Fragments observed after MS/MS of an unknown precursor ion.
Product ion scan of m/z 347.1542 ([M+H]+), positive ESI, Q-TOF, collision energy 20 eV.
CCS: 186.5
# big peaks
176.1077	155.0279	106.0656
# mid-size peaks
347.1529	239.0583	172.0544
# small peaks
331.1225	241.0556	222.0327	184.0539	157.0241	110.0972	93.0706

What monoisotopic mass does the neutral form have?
346.1463
Which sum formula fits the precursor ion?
C17H23N4O2S+
Annotate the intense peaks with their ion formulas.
176.1077 C11H14NO+; 172.0544 C6H10N3OS+; 155.0279 C6H7N2OS+; 106.0656 C7H8N+
How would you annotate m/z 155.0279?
C6H7N2OS+
Which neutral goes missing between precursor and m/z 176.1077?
C6H9N3OS
Molecular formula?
C17H22N4O2S
From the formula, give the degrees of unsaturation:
9
Functional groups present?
amide; benzene ring
Best-matching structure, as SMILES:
CCCC(=O)Nc1ccc(CNC(=O)c2c(C)nsc2NC)cc1
State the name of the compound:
N-[(4-butanamidophenyl)methyl]-3-methyl-5-(methylamino)-1,2-thiazole-4-carboxamide
